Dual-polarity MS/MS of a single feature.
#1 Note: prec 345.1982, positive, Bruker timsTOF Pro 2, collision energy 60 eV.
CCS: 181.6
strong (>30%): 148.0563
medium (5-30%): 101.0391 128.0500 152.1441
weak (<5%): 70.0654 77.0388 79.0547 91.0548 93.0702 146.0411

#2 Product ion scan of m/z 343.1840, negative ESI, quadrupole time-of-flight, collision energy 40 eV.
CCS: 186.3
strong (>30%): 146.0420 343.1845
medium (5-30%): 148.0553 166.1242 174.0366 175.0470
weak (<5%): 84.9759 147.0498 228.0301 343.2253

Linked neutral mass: 344.1909 from 345.1982 as [M+H]+, 344.1913 from 343.1840 as [M-H]-
Question: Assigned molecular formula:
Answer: C20H25FN2O2
Question: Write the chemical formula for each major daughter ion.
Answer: from the [M-H]- precursor, 174.0366 C10H5FNO-, 166.1242 C10H16NO-, 147.0498 C9H6FN-, 146.0420 C9H5FN-
Question: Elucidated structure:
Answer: O=C(Cc1c[nH]c2cc(F)ccc12)N1CCCC1C1CCCCC1O
